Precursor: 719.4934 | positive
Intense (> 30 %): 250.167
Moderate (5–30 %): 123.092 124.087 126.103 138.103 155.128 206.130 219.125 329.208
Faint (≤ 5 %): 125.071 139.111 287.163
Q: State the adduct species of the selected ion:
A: [2M+H]+
Q: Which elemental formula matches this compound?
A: C18H29N7O
Q: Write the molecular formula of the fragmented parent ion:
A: C36H59N14O2+
Q: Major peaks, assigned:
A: 329.208 C17H25N6O+, 250.167 C12H20N5O+, 219.125 C11H15N4O+, 206.130 C11H16N3O+, 155.128 C7H15N4+, 138.103 C7H12N3+, 126.103 C6H12N3+, 124.087 C6H10N3+
Q: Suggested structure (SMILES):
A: CCCn1c(C)nnc1CNC1CC(=O)N(C)C1c1c(C)nn(C)c1C
Q: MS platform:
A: Bruker timsTOF Pro 2
Q: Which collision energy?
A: 60 eV
Q: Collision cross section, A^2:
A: 266.2
